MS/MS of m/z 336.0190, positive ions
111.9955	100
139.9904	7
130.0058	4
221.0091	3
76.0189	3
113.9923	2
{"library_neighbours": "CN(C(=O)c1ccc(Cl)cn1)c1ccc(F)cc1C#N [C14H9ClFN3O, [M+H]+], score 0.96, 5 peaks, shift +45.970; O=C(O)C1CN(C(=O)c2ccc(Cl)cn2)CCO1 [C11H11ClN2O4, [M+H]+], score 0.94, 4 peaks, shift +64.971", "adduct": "[M+H]+", "neutral_mass": "335.0107", "formula": "C12H9ClF3N3OS", "smiles": "Cc1csc(N(CC(F)(F)F)C(=O)c2cc(Cl)ccn2)n1", "instrument": "Bruker timsTOF Pro 2", "collision_energy": "40 eV", "ccs": "165.2"}
